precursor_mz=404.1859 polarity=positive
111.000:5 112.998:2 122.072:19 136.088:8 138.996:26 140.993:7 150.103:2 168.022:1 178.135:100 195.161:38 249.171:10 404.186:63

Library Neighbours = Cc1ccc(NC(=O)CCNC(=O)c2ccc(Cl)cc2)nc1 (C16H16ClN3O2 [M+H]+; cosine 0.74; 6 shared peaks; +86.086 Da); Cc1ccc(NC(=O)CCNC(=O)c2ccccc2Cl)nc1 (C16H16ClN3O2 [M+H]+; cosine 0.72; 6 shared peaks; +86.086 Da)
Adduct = [M+H]+
Formula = C20H26ClN5O2
Smiles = O=C(CCNC(=O)c1ccc(Cl)cc1)NCCCc1nnc2n1CCCCC2
Instrument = Bruker timsTOF Pro 2
Collision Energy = 20/40/60 eV combined
Ccs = 197.6
